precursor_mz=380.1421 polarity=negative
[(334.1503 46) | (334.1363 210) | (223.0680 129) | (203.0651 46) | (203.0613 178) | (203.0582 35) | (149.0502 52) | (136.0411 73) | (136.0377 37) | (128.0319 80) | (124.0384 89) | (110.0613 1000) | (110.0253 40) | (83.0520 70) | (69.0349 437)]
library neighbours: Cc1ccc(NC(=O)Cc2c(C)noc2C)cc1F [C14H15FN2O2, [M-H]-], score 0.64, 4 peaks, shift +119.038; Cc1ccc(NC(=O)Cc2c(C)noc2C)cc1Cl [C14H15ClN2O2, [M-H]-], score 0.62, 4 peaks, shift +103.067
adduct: [M+HCOO]-
neutral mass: 335.1445
formula: C17H19F2N3O2
neutral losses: CH2O2 (formic acid from the adduct) to 334.1363
smiles: Cc1noc(C)c1CC(=O)NC1CCN(c2ccc(F)cc2F)C1
instrument: Bruker timsTOF Pro 2
collision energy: 40 eV
ccs: 189.1
